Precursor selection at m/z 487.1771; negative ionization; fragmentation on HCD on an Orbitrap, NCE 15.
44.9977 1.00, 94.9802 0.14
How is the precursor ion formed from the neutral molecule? [M+HCOO]-
Candidate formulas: C13H28ClFN10O2S (-0.2 ppm), C21H26N6O3S (+0.4 ppm), C23H35ClO2S2 (+5.0 ppm); 98 CHNOPSFCl formulas within 5 ppm
What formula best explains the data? C21H26N6O3S
Precursor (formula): C22H27N6O5S-
Connectivity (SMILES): COc1ccccc1S(=O)(=O)N1CCCN(c2ccc3nnc(C4CCC4)n3n2)CC1
